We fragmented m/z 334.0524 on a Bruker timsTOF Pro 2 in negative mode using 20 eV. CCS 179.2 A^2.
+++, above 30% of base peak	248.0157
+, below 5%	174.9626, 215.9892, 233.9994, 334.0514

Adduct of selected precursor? [M-H]-. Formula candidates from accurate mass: C13H18ClNO5S (+0.8 ppm), C11H17N3O5S2 (-3.8 ppm), C11H17ClF3NO3S (+8.1 ppm), C12H19ClN3O2PS (-8.2 ppm); 93 CHNOPSFCl formulas within 10 ppm. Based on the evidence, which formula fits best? C13H18ClNO5S. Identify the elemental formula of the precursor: C13H17ClNO5S-. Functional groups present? carboxylic acid; methoxy; sulfonamide; benzene ring; aryl chloride. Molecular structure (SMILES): CCN(CC(C)C(=O)O)S(=O)(=O)c1ccc(Cl)cc1OC.
